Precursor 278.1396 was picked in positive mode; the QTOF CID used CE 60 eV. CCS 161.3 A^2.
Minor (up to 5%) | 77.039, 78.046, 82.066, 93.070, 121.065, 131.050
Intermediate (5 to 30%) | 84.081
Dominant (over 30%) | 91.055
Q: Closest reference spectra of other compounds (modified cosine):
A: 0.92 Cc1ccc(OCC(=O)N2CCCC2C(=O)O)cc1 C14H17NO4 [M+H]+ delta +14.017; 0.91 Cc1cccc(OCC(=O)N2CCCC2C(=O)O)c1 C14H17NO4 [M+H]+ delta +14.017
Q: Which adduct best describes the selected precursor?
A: [M+H]+
Q: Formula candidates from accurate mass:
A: C15H19NO4 (+3.3 ppm), C13H24FNS2 (-4.0 ppm), C13H21F2NOS (+4.1 ppm), C10H17F2N5O2 (-9.8 ppm); 17 CHNOPSFCl formulas within 10 ppm
Q: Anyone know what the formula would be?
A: C15H19NO4
Q: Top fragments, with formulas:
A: 121.065 C8H9O+; 91.055 C7H7+; 84.081 C5H10N+
Q: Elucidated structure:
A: COc1ccccc1CC(=O)N1CCC(C)(C(=O)O)C1
